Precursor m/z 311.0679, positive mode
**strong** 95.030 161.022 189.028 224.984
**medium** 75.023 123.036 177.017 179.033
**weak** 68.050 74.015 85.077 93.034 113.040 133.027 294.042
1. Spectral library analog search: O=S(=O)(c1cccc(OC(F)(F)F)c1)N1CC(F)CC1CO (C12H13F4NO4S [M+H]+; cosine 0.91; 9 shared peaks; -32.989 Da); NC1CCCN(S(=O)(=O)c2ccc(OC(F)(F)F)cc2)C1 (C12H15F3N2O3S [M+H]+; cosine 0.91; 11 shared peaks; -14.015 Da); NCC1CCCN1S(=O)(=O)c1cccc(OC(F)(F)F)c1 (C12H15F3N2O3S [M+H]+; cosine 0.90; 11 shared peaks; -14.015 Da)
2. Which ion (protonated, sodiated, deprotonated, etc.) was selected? [M+H]+
3. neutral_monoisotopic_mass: 310.0599
4. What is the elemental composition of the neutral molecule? C11H13F3N2O3S
5. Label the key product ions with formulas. 224.984 C7H4F3O3S+, 161.022 C7H4F3O+, 75.023 C6H3+
6. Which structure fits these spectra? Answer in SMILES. NC1CCN(S(=O)(=O)c2ccc(OC(F)(F)F)cc2)C1
7. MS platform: Bruker timsTOF Pro 2
8. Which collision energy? 40 eV
